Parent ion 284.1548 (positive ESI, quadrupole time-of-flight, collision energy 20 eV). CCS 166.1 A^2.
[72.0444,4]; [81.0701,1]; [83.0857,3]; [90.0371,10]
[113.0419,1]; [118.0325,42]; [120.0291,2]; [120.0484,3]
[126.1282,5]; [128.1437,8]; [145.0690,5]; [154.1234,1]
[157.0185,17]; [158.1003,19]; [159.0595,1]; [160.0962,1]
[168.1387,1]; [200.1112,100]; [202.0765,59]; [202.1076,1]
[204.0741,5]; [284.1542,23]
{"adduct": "[M+H]+", "formula": "C12H21N5OS", "groups": "amide, thioether", "smiles": "CCN(C(=O)CSc1nnnn1C)C1CCCCC1"}
